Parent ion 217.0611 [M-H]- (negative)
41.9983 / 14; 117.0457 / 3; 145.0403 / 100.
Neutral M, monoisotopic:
218.0691
Which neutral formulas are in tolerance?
C8H14ClF3O (-0.7 ppm), C6H10F4N2O2 (+2.5 ppm), C11H10N2O3 (-3.5 ppm), C11H13ClF2 (+4.5 ppm); 7 CHNOPSFCl formulas within 5 ppm
State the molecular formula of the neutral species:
C11H10N2O3
Fragmentation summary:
145.0403 C8H5N2O-; 117.0457 C7H5N2-; 41.9983 CNO-
Which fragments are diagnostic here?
41.9983 = cyanate
Which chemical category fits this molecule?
Organoheterocyclic compounds > Diazanaphthalenes
Predicted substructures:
carboxylic acid; benzene ring; pyrimidine
Tentative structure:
O=C(O)CCn1cnc2ccccc2c1=O
MS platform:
Orbitrap ID-X, MSn scans merged into one pseudo-MS2
Energy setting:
stepped or merged NCE 15/20/40/60
